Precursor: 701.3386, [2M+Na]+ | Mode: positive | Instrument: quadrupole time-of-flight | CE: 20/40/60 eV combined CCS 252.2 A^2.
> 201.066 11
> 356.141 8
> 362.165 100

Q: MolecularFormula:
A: C17H23F2N3O2
Q: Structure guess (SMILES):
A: C1CN(C(C)=O)CCN(C(=O)NCC(C)c2ccc(F)c(F)c2)C1
Q: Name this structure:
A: 4-acetyl-N-[2-(3,4-difluorophenyl)propyl]-1,4-diazepane-1-carboxamide
